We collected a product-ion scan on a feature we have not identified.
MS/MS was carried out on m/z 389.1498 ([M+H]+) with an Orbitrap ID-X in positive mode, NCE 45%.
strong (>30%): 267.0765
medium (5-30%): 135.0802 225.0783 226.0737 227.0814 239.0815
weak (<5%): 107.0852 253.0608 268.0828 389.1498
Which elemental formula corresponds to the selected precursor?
C23H21N2O4+
Annotate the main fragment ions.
267.0765 C15H11N2O3+, 226.0737 C13H10N2O2+, 225.0783 C14H11NO2+
Anyone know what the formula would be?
C23H20N2O4
Give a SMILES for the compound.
CCc1ccc(OCC(=O)Nc2ccc(-c3nc4ccccc4o3)c(O)c2)cc1
